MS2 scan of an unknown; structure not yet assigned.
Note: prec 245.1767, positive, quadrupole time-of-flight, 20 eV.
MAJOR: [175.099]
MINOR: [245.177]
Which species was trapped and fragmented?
[M+H]+
Neutral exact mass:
244.1688
Composition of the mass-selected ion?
C14H21N4+
Identify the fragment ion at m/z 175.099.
C9H11N4+
Q: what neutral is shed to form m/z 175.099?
C5H10
Predicted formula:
C14H20N4
Canonical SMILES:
CCC(CC)Nc1cccc(-c2ncn(C)n2)c1
